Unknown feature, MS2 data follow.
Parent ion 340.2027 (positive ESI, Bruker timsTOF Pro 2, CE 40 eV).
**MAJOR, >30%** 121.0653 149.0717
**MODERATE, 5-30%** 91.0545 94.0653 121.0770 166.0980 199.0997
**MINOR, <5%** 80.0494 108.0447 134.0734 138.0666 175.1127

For [M+H]+ the neutral molecule weighs 340.2027 - 1.0073 = 339.1954.
formula_candidates=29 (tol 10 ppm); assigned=C20H25N3O2; error=+2.2 ppm; rdbe=10
Consistent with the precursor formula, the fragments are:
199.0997 C13H13NO+, loss of C7H13N2O
166.0980 C8H12N3O+, loss of C12H14O
149.0717 C8H9N2O+, loss of C12H17NO
121.0770 C7H9N2+, loss of C13H17NO2
121.0653 C8H9O+, loss of C12H17N3O
108.0447 C6H6NO+, loss of C14H20N2O
94.0653 C6H8N+, loss of C14H18N2O2
91.0545 C7H7+, loss of C13H19N3O2
80.0494 C5H6N+, loss of C15H20N2O2
Confirmed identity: 3-cyclopropyl-N-{[1-(4-methoxyphenyl)cyclobutyl]methyl}-1-methyl-1H-pyrazole-4-carboxamide, C20H25N3O2, COc1ccc(C2(CNC(=O)c3cn(C)nc3C3CC3)CCC2)cc1
